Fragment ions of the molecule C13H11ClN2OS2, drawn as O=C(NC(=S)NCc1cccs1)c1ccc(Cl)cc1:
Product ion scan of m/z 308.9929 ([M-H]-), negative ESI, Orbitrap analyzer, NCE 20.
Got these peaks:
(57.975,0.132) (154.006,1.000) (170.967,0.027) (250.009,0.165) (275.004,0.047) (308.992,0.058)
